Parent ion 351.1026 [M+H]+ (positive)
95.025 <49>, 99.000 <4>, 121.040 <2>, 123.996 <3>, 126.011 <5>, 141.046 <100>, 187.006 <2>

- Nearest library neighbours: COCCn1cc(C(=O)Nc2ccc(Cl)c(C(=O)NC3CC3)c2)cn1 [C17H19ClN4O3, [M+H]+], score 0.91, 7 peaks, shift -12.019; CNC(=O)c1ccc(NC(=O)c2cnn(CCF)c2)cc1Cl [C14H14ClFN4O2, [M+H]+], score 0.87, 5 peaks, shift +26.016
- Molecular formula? C16H16ClFN4O2
- Which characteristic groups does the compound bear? amide, benzene ring, pyrazole, aryl chloride
- Top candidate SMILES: O=C(Nc1ccc(Cl)c(C(=O)NC2CC2)c1)c1cnn(CCF)c1
- MS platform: Bruker timsTOF Pro 2
- Energy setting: 60 eV
- Collision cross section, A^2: 187.1
